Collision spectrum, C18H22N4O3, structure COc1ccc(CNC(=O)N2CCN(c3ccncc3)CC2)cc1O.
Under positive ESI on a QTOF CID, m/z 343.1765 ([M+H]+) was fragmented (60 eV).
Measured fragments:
78.0339, 3.4 = C5H4N+; 79.0418, 22.7 = C5H5N+; 80.0493, 22.0 = C5H6N+; 93.0572, 45.5 = C6H7N+; 94.0419, 9.9; 94.0522, 9.4 = C5H6N2+; 94.0646, 23.0 = C6H8N+; 95.0610, 17.7 = C5H7N2+;
106.0654, 7.5 = C7H8N+; 107.0606, 82.5 = C6H7N2+; 108.0680, 48.9 = C6H8N2+; 119.0601, 6.9 = C7H7N2+; 121.0764, 93.7 = C7H9N2+; 122.0365, 14.8; 123.0439, 15.9 = C7H7O2+; 133.0764, 9.0 = C8H9N2+;
135.0923, 13.9 = C8H11N2+; 137.0597, 29.3 = C8H9O2+; 162.1026, 7.5 = C9H12N3+; 164.1185, 100.0 = C9H14N3+
